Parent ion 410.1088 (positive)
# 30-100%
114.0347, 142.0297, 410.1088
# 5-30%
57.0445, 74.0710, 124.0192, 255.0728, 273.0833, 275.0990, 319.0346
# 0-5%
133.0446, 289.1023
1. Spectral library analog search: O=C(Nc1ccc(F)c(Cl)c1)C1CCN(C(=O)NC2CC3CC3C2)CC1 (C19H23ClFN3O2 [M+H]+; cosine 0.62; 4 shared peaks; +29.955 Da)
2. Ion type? [M+H]+
3. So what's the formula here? C17H17F2N5O3S
4. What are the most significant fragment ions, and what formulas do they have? 255.0728 C15H9F2N2+; 74.0710 C2H8N3+; 57.0445 C2H5N2+
5. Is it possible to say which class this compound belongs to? Benzenoids > Benzene and substituted derivatives > Anilides
6. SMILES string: CN1C(N)=NC(C)(c2cc(NC(=O)c3ccc(F)cn3)ccc2F)CS1(=O)=O
7. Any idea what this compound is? Verubecestat
8. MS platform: Orbitrap ID-X
9. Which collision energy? NCE 20/45/60 merged
